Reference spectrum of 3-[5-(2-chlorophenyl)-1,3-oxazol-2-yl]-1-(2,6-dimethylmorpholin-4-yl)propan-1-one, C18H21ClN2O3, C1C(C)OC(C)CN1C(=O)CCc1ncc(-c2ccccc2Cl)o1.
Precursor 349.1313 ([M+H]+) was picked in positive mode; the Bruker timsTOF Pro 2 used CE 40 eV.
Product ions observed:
• 137.0162 — 66
• 151.0318 — 10
• 192.0218 — 100 (C10H7ClNO+)
• 206.0376 — 11 (C11H9ClNO+)
• 234.0324 — 55 (C12H9ClNO2+)
